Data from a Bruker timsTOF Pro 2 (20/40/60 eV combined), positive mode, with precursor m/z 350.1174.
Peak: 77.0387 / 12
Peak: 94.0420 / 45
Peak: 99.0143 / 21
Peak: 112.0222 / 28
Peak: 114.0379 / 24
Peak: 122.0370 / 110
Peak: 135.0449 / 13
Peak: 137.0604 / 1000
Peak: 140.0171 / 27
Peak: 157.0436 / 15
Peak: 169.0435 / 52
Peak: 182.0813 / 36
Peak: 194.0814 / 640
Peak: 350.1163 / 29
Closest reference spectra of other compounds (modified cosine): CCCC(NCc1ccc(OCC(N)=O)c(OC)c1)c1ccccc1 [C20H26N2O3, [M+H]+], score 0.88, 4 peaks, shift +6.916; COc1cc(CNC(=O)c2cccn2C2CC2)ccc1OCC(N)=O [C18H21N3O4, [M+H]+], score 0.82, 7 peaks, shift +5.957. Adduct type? [M+H]+. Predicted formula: C16H19N3O4S. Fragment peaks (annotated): 194.0814 C10H12NO3+, 182.0813 C9H12NO3+, 169.0435 C7H9N2OS+, 137.0604 C8H9O2+. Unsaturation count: 9. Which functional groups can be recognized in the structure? amide; methoxy; benzene ring; thiazole. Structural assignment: c1cc(OCC(N)=O)c(OC)cc1CNC(=O)c1cnc(CC)s1.
